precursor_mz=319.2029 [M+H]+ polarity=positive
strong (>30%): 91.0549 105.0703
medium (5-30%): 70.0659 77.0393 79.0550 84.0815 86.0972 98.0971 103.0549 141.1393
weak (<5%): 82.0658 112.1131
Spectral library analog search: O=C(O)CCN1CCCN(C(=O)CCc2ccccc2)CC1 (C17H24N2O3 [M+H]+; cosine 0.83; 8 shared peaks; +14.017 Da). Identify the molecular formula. C18H26N2O3. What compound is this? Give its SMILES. CCC(C(=O)O)N1CCCN(C(=O)CCc2ccccc2)CC1. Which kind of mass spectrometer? Bruker timsTOF Pro 2. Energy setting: 60 eV. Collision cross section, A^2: 169.9.
